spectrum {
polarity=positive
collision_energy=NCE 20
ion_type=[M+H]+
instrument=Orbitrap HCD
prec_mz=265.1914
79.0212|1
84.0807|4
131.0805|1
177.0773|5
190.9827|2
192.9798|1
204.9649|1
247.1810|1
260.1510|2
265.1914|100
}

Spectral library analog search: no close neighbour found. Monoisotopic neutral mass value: 264.1838. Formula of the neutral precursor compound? C15H24N2O2. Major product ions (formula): 84.0807 C5H10N+. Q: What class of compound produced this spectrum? Alkaloids and derivatives > Lupin alkaloids > Matrine alkaloids. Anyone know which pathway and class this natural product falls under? Alkaloids; Lysine alkaloids. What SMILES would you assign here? O=C1CCCC2C3CCC[N+]4([O-])CCCC(CN12)C34. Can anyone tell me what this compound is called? Oxymatrine. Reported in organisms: Sophora flavescens, Sophora tonkinensis, Sophora alopecuroides and others.
